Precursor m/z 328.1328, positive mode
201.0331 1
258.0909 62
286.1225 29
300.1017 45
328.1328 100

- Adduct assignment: [M+H]+
- What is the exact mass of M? 327.1253
- Give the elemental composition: C14H21N3O4S
- Determine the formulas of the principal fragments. 300.1017 C12H18N3O4S+, 286.1225 C12H20N3O3S+, 258.0909 C10H16N3O3S+
- Canonical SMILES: CCOc1ccncc1S(=O)(=O)N1CCCN(C(C)=O)CC1
- MS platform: Orbitrap ID-X
- Energy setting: 20% (normalized)
